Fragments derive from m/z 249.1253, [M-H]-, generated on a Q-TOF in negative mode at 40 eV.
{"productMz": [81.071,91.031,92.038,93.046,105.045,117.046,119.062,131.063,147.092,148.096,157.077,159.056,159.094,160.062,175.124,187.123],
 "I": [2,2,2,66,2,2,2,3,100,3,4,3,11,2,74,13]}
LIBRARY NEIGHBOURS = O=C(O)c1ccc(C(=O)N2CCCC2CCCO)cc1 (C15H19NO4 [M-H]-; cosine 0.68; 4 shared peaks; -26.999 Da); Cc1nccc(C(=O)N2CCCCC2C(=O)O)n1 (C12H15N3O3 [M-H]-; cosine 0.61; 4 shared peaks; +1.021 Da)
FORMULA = C13H18N2O3
PRECURSOR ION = C13H17N2O3-
SMILES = O=C(O)c1cccc(NCC2(CCO)CCC2)n1
